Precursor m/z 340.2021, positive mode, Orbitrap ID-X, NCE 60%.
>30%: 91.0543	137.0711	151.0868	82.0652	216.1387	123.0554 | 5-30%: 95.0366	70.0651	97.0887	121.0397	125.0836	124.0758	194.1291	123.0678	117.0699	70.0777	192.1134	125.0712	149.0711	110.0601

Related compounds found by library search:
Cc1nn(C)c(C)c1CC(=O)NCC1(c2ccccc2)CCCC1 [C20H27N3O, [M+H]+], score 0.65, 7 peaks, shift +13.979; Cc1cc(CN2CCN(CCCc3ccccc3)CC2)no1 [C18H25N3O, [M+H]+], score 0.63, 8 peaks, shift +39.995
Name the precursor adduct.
[M+H]+
Best-fit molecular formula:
C20H25N3O2
Which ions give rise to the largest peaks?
151.0868 C8H11N2O+, 137.0711 C7H9N2O+, 91.0543 C7H7+
Precursor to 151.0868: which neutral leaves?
C12H15NO
Q: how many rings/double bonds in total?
10
Candidate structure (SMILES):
COc1cnccc1N1CCN(C(=O)C(C)Cc2ccccc2)CC1
